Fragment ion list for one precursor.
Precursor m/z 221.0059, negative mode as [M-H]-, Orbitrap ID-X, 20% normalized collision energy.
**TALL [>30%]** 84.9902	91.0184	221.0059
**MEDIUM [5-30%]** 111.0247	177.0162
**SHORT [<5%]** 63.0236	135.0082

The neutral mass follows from [M-H]- as 221.0059 + 1.0073 = 222.0132 Da.
10 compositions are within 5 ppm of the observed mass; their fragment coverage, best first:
C4H10ClF2N2O2P -2.1 ppm, 100%
C8H5F3O4 -3.7 ppm, 100%
C8H9Cl2FN2 +2.2 ppm, 66%
C6H8ClFN4S -4.7 ppm, 66%
C5H10Cl2F2N2O -2.9 ppm, 65%
Fragment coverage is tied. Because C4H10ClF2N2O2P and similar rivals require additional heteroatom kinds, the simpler C8H5F3O4 is chosen (-3.7 ppm; RDBE 5).
So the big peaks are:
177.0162 C7H4F3O2-, loss of carbon dioxide (CO2)
91.0184 C6H3O-, loss of C2HF3O3
84.9902 CF3O-, loss of C7H4O3
Proposed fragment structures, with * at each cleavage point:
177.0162 *c1cc(O)cc(OC(F)(F)F)c1
91.0184 *c1cc(*)cc(O)c1
84.9902 *OC(F)(F)F
Conclusion: 3-hydroxy-5-(trifluoromethoxy)benzoic acid, C8H5F3O4, O=C(O)c1cc(O)cc(OC(F)(F)F)c1.
